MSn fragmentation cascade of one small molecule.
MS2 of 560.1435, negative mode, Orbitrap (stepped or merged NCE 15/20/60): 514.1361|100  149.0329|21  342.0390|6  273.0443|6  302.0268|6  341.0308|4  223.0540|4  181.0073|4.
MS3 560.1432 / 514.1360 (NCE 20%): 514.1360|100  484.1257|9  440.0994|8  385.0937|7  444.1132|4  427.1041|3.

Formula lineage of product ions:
C22H25F3N5O7S-, minus CH2O2 gives C21H23F3N5O5S-
Adduct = [M+HCOO]-
Formula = C21H24F3N5O5S
Smiles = Cc1[nH]nc(C(F)(F)F)c1Cc1sc2c(c1C(=O)N1CC(C)(O)CO1)c(=O)n(C)c(=O)n2C(C)C
